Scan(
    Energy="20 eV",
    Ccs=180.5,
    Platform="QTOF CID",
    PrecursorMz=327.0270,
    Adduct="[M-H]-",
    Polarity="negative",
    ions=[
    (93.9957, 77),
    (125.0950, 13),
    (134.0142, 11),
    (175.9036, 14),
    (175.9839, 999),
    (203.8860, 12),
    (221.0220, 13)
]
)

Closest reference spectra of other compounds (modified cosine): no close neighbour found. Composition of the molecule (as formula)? C13H13FN2O3S2. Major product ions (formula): 175.9839 C5H6NO2S2-. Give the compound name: N-(4-fluoro-3-methylphenyl)-4-(methylsulfamoyl)thiophene-2-carboxamide. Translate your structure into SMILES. CNS(=O)(=O)c1csc(C(=O)Nc2ccc(F)c(C)c2)c1.
